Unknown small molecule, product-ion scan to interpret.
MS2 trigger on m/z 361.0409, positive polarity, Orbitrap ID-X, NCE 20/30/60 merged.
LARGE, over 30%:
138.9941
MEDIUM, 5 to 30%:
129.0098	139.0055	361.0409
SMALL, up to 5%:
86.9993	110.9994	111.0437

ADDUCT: [M+H]+
FORMULA: C17H13ClN2O3S
SMILES: CSc1nc2cc3c(cc2n1C(=O)c1cccc(Cl)c1)OCCO3
